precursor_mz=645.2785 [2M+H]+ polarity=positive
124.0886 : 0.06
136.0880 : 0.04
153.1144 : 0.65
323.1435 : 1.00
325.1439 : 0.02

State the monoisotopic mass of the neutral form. 322.1361. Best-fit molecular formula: C16H20ClFN4. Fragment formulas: 323.1435 C16H21ClFN4+, 153.1144 C7H13N4+, 124.0886 C6H10N3+. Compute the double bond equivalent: 8. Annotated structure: CC(C)(NCc1nnc2n1CCCC2)c1cccc(Cl)c1F. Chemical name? [2-(3-chloro-2-fluorophenyl)propan-2-yl]({5H,6H,7H,8H-[1,2,4]triazolo[4,3-a]pyridin-3-yl}methyl)amine. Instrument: Bruker timsTOF Pro 2. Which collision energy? 40 eV. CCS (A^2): 240.7.
